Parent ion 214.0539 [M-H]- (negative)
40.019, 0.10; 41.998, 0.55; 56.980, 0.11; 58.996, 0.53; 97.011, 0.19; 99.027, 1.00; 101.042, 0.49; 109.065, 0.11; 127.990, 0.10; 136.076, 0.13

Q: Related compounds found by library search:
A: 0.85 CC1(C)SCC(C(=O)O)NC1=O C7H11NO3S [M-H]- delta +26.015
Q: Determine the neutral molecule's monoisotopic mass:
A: 215.0616
Q: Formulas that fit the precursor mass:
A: C9H13NO3S (-2.0 ppm), C10H6FN5 (+2.1 ppm), C7H7F2N5O (-3.2 ppm); 5 CHNOPSFCl formulas within 5 ppm
Q: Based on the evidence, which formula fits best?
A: C9H13NO3S
Q: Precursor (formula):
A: C9H12NO3S-
Q: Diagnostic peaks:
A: 41.998 = cyanate
Q: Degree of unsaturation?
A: 4
Q: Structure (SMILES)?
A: O=C(O)C1CSC2(CCCC2)C(=O)N1
Q: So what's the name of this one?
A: (8S)-10-OXO-6-THIA-9-AZASPIRO[4.5]DECANE-8-CARBOXYLIC ACID
Q: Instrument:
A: Orbitrap ID-X
Q: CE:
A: NCE 60
